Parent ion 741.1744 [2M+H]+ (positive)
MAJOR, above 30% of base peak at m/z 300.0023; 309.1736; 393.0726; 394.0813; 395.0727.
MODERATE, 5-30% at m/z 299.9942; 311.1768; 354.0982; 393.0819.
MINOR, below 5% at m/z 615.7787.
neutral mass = 370.0851
formula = C17H20Cl2N2O3
instrument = Bruker timsTOF Pro 2
collision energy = 40 eV
ccs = 242.7
